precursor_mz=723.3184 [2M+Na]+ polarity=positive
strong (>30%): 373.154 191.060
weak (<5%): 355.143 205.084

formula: C18H23FN2O4
rdbe: 8
name: 2-(1-{[(3-acetamido-4-fluorophenyl)carbamoyl]methyl}cyclohexyl)acetic acid
smiles: CC(=O)Nc1cc(NC(=O)CC2(CC(=O)O)CCCCC2)ccc1F
instrument: Bruker timsTOF Pro 2
collision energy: 60 eV
ccs: 254.8
